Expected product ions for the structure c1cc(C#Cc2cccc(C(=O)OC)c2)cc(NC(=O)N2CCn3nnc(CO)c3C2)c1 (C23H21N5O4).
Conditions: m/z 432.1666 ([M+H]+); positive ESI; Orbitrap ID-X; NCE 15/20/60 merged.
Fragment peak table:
mz,intensity,formula
56.049,40,C3H6N+
68.049,6,C4H6N+
80.049,10,
82.065,5,
92.049,3,C6H6N+
109.076,100,
110.060,3,
190.065,3,C14H8N+
246.055,4,C16H8NO2+
278.081,4,C17H12NO3+
386.149,8,
432.166,5,C23H22N5O4+
